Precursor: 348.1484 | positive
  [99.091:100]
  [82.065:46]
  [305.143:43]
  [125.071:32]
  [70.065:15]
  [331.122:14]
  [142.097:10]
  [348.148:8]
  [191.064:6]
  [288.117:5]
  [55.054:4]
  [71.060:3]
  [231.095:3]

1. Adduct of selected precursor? [M+H]+
2. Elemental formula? C16H21N5O2S
3. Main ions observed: 331.122 C16H19N4O2S+, 305.143 C15H21N4OS+, 191.064 C10H11N2S+, 142.097 C6H12N3O+, 125.071 C6H9N2O+, 99.091 C5H11N2+, 82.065 C5H8N+, 70.065 C4H8N+
4. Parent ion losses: H3N (ammonia) to 331.122; CHNO (isocyanic acid) to 305.143
5. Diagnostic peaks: 70.065 = pyrrolinium (proline/pyrrolidine immonium)
6. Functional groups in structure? amide; tertiary amine; nitrile; urea; pyrrolidine; thiophene
7. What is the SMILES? N#Cc1c(NC(=O)CN2CCC(NC(N)=O)C2)sc2c1CCCC2
8. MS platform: Orbitrap ID-X
9. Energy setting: stepped or merged NCE 20/30/60
